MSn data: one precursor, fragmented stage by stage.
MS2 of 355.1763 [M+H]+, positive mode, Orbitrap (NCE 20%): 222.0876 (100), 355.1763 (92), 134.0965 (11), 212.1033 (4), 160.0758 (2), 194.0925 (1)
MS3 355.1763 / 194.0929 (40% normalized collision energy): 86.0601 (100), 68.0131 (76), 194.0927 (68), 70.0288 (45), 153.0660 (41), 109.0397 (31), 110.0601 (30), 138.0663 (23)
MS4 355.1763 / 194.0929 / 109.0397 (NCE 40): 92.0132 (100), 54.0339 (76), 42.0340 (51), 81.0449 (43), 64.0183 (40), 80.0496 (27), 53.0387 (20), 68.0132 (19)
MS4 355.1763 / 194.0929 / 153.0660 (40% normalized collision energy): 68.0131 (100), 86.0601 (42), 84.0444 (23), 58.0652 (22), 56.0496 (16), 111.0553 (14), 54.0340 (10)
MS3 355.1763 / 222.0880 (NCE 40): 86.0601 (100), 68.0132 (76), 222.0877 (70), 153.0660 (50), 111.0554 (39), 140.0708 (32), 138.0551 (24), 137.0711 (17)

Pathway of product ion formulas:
C19H23N4O3+, minus C10H11NO gives C9H12N3O2+, minus C4H7NO gives C5H5N2O+
C19H23N4O3+, minus C10H11NO gives C9H12N3O2+, minus C2H3N gives C7H9N2O2+
C19H23N4O3+, minus C9H11N gives C10H12N3O3+
formula: C19H22N4O3
class: Organoheterocyclic compounds / Indoles and derivatives
smiles: CC1Cc2ccccc2N1C(=O)Cc1nc(=O)cc(N2CCOCC2)[nH]1
